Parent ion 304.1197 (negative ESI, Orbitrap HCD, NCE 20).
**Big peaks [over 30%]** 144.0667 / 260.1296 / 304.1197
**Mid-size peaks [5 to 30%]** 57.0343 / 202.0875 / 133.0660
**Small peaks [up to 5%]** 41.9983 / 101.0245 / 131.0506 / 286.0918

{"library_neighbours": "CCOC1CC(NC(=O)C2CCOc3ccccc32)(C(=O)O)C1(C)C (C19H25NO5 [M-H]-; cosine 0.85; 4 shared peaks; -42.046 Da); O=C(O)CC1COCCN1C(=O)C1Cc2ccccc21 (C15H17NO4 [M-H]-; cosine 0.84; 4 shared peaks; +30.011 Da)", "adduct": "[M-H]-", "neutral_mass": "305.1263", "formula": "C16H19NO5", "fragments": "260.1296 C15H18NO3-, 202.0875 C12H12NO2-, 144.0667 C6H10NO3-, 133.0660 C9H9O-, 57.0343 C3H5O-", "smiles": "N1(C(=O)C2OCCc3ccccc32)CCOCC1CC(=O)O"}
